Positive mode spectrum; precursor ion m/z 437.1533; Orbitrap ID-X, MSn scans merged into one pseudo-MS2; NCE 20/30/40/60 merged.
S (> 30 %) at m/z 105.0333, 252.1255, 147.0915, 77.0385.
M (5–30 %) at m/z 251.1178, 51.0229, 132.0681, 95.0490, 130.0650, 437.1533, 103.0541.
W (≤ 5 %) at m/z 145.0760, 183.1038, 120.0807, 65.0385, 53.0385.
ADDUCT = [M+H]+
NEUTRAL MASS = 436.1457
PRECURSOR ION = C24H25N2O4S+
FRAGMENTS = 251.1178 C16H15N2O+, 147.0915 C9H11N2+, 105.0333 C7H5O+, 95.0490 C6H7O+, 77.0385 C6H5+
DIAGNOSTIC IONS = 105.0333 = benzoyl; 77.0385 = phenyl
FORMULA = C24H24N2O4S
RDBE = 14
GROUPS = amide; aniline nitrogen; sulfonamide; benzene ring
SMILES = O=C(c1ccccc1)N1CCCc2cc(NS(=O)(=O)CCOc3ccccc3)ccc21
